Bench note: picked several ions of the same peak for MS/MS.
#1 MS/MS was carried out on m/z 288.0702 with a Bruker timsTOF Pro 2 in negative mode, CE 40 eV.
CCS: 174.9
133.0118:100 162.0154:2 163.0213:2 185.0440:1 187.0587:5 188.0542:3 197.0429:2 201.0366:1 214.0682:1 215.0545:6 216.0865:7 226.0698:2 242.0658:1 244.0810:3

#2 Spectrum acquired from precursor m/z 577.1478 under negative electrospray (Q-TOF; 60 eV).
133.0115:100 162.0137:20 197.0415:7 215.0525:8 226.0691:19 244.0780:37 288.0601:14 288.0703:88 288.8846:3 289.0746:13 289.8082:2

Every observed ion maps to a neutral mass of 289.0775 from 288.0702 as [M-H]-; 289.0775 from 577.1478 as [2M-H]-.
{"formula": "C15H15NO3S", "fragments": "from the [M-H]- precursor, 244.0810 C14H14NOS-, 216.0865 C13H14NS-, 215.0545 C13H11OS-, 133.0118 C8H5S-", "smiles": "O=C(O)C1CCN(C(=O)c2csc3ccccc23)CC1"}
